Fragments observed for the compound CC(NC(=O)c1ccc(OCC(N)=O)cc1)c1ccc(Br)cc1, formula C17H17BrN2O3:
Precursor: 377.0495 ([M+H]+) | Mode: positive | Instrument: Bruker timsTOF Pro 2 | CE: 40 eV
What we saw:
m/z|intensity [%]|Annotation
78.0460|4|C6H6+
103.0546|6|C8H7+
104.0624|100|C8H8+
107.0497|17|C7H7O+
120.0446|6|C7H6NO+
121.0288|19|C7H5O2+
138.0552|10|C7H8NO2+
150.0555|31|C8H8NO2+
178.0502|12|C9H8NO3+
182.9807|61|C8H8Br+
195.0769|12|C9H11N2O3+
